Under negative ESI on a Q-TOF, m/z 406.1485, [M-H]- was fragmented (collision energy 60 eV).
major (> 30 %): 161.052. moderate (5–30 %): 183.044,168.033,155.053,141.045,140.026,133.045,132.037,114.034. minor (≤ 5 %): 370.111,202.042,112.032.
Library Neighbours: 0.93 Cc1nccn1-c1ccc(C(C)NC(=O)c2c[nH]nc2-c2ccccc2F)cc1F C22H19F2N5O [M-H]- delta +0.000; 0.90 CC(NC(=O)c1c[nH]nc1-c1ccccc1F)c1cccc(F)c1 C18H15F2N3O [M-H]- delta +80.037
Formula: C22H19F2N5O
Fragments: 370.111 C21H13FN5O-; 202.042 C10H5FN3O-; 183.044 C10H5N3O-; 161.052 C9H6FN2-; 141.045 C9H5N2-; 114.034 C8H4N-
Smiles: Cc1cnn(-c2ccc(C(C)NC(=O)c3c[nH]nc3-c3ccccc3F)cc2F)c1
